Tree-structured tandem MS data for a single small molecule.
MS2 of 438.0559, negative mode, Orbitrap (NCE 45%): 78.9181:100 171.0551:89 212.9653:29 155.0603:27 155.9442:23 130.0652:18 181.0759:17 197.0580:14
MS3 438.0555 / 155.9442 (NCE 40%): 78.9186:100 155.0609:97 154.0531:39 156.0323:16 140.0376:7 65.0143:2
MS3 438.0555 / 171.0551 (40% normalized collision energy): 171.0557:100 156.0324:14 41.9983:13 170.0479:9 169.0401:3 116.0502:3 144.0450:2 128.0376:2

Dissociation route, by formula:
C20H17BrN5O2-, minus C15H14N4O2 gives C5H3BrN-
1. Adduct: [M-H]-
2. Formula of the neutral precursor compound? C20H18BrN5O2
3. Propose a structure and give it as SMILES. Cc1ccc2[nH]c(-c3nc(CCN(C)C(=O)c4cncc(Br)c4)no3)cc2c1
4. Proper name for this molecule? 5-BROMO-N-METHYL-N-{2-[5-(5-METHYL-1H-INDOL-2-YL)-1,2,4-OXADIAZOL-3-YL]ETHYL}PYRIDINE-3-CARBOXAMIDE
